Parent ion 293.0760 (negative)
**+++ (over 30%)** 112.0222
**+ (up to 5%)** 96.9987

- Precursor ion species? [M-H]-
- Formula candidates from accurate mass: C11H13F3N2O4 (+1.8 ppm), C14H15FN2O2S (-1.9 ppm), C8H18Cl2F2N4O (+2.4 ppm), C22H11F (-4.1 ppm); 27 CHNOPSFCl formulas within 5 ppm
- What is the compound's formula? C14H15FN2O2S
- Compound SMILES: Cc1ncc(CN(C)C(C(=O)O)c2ccccc2F)s1
- Which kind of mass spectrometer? Orbitrap ID-X
- Collision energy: 15% (normalized)
